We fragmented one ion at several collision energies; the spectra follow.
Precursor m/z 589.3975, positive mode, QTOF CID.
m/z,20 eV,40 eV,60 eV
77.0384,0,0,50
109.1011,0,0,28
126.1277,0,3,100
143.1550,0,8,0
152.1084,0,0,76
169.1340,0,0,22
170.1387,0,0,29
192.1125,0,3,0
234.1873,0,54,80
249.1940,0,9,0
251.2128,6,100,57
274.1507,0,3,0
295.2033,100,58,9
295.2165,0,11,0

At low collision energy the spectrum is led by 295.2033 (C16H27N2O3+); at high energy, 126.1277 (C8H16N+) takes over.
Precursor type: [2M+H]+
Chemical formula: C16H26N2O3
Resolved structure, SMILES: NCC1CCC(CNC(=O)C2(C(=O)O)CC=CCC2)CC1
